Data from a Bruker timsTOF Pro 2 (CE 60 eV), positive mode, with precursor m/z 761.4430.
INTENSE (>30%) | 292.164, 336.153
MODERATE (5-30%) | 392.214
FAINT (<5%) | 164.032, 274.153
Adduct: [2M+Na]+
Formula: C18H31N3O5
Fragments: 336.153 C14H23N3NaO5+, 292.164 C13H23N3NaO3+
Smiles: C1CN(CCC(=O)NC2CCCCCC2NC(=O)OC(C)(C)C)C(=O)O1
